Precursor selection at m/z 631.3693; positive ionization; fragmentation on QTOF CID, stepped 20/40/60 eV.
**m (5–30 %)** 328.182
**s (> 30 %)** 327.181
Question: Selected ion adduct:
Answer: [2M+Na]+
Question: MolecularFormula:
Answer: C16H24N4O2
